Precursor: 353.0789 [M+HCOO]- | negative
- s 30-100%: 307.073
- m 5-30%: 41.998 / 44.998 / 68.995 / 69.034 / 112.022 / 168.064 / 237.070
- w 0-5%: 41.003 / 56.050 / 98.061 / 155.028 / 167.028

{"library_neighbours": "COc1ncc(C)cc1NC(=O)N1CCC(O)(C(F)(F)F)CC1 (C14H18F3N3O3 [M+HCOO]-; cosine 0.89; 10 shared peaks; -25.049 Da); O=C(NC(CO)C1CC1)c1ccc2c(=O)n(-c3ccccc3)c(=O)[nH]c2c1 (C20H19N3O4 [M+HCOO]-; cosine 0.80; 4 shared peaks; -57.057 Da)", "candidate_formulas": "C11H18Cl2N4O2 (+0.1 ppm), C12H15F3N2O2S (+0.2 ppm), C18H8N6 (-1.1 ppm); 29 CHNOPSFCl formulas within 5 ppm", "formula": "C12H15F3N2O2S", "smiles": "Cc1cscc1NC(=O)N1CCC(O)(C(F)(F)F)CC1", "instrument": "Orbitrap ID-X", "collision_energy": "merged NCE 15/20/60"}
